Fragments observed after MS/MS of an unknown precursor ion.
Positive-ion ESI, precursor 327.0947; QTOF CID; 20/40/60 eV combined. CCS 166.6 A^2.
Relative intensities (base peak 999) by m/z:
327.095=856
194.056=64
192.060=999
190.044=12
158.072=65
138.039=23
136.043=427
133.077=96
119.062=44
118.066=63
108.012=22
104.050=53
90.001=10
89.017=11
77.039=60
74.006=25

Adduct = [M+H]+
Neutral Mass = 326.0871
Fragments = 192.060 C9H10N3S+, 158.072 C9H8N3+, 136.043 C4H10NO2S+
Formula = C13H18N4O2S2
Smiles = O=S(=O)(CC)NCCSc1nnc(-c2ccccc2)n1C
Name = N-{2-[(4-methyl-5-phenyl-4H-1,2,4-triazol-3-yl)sulfanyl]ethyl}ethane-1-sulfonamide
